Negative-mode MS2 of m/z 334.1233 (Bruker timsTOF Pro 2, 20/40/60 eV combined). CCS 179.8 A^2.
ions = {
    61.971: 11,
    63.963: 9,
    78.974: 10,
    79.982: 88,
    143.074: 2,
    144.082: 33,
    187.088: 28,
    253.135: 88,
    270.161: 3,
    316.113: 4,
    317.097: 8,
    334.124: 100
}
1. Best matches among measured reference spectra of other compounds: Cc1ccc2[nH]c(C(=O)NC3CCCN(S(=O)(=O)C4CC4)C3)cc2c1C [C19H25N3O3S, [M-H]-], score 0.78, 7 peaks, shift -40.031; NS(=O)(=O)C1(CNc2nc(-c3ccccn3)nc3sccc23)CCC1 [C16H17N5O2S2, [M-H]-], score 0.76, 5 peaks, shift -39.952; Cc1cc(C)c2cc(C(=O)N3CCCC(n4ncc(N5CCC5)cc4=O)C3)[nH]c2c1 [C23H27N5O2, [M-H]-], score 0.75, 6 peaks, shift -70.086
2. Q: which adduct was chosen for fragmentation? [M-H]-
3. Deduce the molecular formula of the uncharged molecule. C16H21N3O3S
4. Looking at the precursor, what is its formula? C16H20N3O3S-
5. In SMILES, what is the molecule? Cc1ccc2[nH]c(C(=O)N3CCCC3CS(N)(=O)=O)cc2c1C
